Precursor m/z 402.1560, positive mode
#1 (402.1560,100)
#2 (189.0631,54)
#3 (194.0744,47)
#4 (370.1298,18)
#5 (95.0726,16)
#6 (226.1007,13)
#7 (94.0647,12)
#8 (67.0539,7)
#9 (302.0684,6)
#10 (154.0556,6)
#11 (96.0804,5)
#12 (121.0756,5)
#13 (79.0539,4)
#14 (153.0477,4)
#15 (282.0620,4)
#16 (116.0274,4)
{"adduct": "[M+H]+", "candidate_formulas": "C17H22F3N5OS (-2.5 ppm), C12H28N5O6PS (-2.7 ppm), C17H28ClF3NO2P (-2.8 ppm); 60 CHNOPSFCl formulas within 5 ppm", "formula": "C17H22F3N5OS", "neutral_losses": "CH4O (methanol) to 370.1298", "smiles": "N1(c2nc(COC)ns2)CCC(CN(C)c2cc(C(F)(F)F)ccn2)CC1", "instrument": "Orbitrap ID-X", "collision_energy": "NCE 20/45/60 merged"}
